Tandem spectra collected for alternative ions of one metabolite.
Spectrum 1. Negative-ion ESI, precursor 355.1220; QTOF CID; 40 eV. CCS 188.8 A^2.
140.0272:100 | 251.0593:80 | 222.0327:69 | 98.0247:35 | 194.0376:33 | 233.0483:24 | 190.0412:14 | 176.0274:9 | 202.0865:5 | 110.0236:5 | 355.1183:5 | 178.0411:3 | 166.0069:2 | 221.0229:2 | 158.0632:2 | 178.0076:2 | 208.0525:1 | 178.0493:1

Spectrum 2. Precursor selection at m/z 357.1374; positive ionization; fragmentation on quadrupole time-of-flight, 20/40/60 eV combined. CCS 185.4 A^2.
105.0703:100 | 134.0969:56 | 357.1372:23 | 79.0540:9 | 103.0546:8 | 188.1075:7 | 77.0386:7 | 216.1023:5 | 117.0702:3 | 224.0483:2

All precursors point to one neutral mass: 356.1293 from 355.1220 as [M-H]-; 356.1301 from 357.1374 as [M+H]+.
- Which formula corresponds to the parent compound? C20H21ClN2O2
- For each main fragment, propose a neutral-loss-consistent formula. from the [M-H]- precursor, 251.0593 C12H12ClN2O2-, 222.0327 C11H9ClNO2-, 194.0376 C10H9ClNO-, 140.0272 C7H7ClN-, 98.0247 C4H4NO2-
- What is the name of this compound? N-(3-chloro-2-methylphenyl)-5-oxo-1-(2-phenylethyl)pyrrolidine-3-carboxamide
- Report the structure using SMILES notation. Cc1c(Cl)cccc1NC(=O)C1CC(=O)N(CCc2ccccc2)C1
